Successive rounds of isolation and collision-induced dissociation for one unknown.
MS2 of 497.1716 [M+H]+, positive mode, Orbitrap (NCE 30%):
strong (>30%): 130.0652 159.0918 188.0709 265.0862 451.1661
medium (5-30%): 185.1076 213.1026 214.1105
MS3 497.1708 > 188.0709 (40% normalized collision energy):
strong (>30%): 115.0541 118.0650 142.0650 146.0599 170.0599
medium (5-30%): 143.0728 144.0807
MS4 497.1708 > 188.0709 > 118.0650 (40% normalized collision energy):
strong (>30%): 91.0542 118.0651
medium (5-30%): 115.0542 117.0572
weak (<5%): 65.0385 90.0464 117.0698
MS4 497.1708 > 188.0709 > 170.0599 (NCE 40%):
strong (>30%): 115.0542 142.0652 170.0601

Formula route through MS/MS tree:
C29H25N2O6+ -(C18H15NO4)-> C11H10NO2+ -(C3H2O2)-> C8H8N+
C29H25N2O6+ -(C18H15NO4)-> C11H10NO2+ -(H2O)-> C11H8NO+
FORMULA	C29H24N2O6
SMILES	CC(Oc1ccc2c(-c3ccccc3)cc(=O)oc2c1)C(=O)NC(Cc1c[nH]c2ccccc12)C(=O)O
NAME	EiM07-19711
